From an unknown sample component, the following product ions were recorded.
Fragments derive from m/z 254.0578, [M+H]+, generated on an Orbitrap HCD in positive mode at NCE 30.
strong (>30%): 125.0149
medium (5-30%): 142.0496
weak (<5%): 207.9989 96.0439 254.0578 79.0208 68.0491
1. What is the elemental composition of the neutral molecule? C12H12ClNO3
2. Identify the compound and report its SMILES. O=C(O)C1CC(=O)N(Cc2ccc(Cl)cc2)C1
